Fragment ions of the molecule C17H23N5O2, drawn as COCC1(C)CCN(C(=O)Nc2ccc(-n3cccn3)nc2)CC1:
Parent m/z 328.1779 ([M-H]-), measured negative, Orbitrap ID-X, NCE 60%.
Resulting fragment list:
ABUNDANT at m/z 41.998 [CNO-] / 158.035 / 185.046 [C9H5N4O-].
LESS ABUNDANT at m/z 65.998 [C3NO-] / 67.030 [C3H3N2-] / 91.030 [C5H3N2-] / 92.025 / 106.029 [C6H4NO-] / 134.035 [C6H4N3O-] / 144.020 / 157.040 [C9H5N2O-] / 159.067 [C8H7N4-].
LOW ABUNDANCE at m/z 50.003 [C3N-] / 65.014 [C3HN2-] / 89.014 [C5HN2-] / 96.045 [C5H6NO-] / 118.017 / 130.040 [C7H4N3-] / 142.040 [C8H4N3-] / 157.052.
